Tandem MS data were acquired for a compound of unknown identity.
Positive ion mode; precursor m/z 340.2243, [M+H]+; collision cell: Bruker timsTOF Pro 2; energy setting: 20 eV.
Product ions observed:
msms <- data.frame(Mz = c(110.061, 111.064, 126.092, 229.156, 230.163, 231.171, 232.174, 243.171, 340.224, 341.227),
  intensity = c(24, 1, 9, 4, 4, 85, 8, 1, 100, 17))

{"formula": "C17H29N3O4", "smiles": "c1(C)noc(C)c1CN1CC(COCC(=O)N(C)C)OC(C)(C)C1"}
